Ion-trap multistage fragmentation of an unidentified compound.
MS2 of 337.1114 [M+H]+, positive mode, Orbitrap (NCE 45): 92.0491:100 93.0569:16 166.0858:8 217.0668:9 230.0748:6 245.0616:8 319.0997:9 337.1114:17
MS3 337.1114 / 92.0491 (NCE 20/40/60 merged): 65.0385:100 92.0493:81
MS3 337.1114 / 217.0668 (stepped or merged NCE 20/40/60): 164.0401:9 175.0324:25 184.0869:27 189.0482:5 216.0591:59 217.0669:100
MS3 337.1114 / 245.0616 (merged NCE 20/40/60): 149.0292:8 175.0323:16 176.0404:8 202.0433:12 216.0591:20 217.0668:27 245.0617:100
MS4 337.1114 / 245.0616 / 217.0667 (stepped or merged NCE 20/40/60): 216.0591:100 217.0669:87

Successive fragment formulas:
C18H17N4OS+, minus C12H11N3OS gives C6H6N+
C18H17N4OS+, minus C7H6NO gives C11H11N3S+
C18H17N4OS+, minus C6H6N gives C12H11N3OS+, minus CO gives C11H11N3S+
1. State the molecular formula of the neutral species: C18H16N4OS
2. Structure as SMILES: c12sc3nc(C)cc(C)c3c1nc(C)n(Cc1cccnc1)c2=O
3. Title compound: 2,7,9-trimethyl-3-(3-pyridinylmethyl)pyrido[3',2':4,5]thieno[3,2-d]pyrimidin-4(3H)-one
